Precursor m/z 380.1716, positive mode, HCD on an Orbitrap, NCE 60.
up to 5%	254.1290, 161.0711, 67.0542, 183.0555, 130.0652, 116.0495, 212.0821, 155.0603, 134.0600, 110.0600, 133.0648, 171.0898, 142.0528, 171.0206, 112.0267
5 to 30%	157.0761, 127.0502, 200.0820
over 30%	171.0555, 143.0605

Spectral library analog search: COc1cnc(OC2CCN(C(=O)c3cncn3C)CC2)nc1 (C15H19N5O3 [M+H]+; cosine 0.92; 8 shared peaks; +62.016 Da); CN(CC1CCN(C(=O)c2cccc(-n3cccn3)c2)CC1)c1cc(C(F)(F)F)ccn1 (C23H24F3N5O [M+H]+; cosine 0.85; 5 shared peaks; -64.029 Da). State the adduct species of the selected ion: [M+H]+. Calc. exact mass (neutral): 379.1644. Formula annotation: C20H21N5O3. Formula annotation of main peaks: 200.0820 C11H10N3O+, 171.0555 C10H7N2O+, 143.0605 C9H7N2+, 127.0502 C5H7N2O2+. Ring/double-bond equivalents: 13. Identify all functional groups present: amide; methoxy; benzene ring; piperidine; pyrazole; pyrimidine. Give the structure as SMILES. COc1cnc(OC2CCN(C(=O)c3cccc(-n4cccn4)c3)CC2)nc1.
